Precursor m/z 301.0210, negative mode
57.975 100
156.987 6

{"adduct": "[M-H]-", "formula": "C15H11ClN2OS", "precursor_ion": "C15H10ClN2OS-", "smiles": "O=c1c2ccccc2[nH]c(=S)n1Cc1ccccc1Cl", "instrument": "Orbitrap ID-X", "collision_energy": "60% (normalized)"}
